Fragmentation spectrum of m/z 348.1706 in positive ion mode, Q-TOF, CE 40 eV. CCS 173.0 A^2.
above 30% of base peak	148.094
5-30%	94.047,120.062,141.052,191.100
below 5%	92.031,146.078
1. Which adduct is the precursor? [M+H]+
2. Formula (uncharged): C16H21F4N3O
3. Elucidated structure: O=C(NCCc1ccc(F)cc1F)NC1CCN(CC(F)F)CC1
